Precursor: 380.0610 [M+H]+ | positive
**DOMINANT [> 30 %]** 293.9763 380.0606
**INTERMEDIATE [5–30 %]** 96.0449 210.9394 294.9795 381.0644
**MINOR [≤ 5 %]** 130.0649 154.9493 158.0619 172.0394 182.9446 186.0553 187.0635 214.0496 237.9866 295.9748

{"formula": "C16H18BrN3O3", "precursor_ion": "C16H19BrN3O3+", "fragments": "293.9763 C12H9BrNO3+; 210.9394 C8H4BrO2+; 154.9493 C6H4Br+; 96.0449 C5H6NO+", "rdbe": "9", "smiles": "Cc1cc(COc2ccc(C(=O)N3CCC(N)C3)cc2Br)no1", "instrument": "Bruker timsTOF Pro 2", "collision_energy": "stepped 20/40/60 eV", "ccs": "186.5"}
